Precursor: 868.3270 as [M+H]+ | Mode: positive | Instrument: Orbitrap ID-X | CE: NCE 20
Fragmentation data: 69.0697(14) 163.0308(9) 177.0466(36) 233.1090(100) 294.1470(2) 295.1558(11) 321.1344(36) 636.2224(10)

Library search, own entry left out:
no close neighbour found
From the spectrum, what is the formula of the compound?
C45H50ClN7O7S
Can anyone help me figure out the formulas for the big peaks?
233.1090 C15H18Cl+, 69.0697 C5H9+
Suggested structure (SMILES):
CC1(C)CCC(CN2CCN(c3ccc(C(=O)NS(=O)(=O)c4ccc(NCC5CCOCC5)c([N+](=O)[O-])c4)c(Oc4cnc5[nH]ccc5c4)c3)CC2)=C(c2ccc(Cl)cc2)C1
State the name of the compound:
Venetoclax
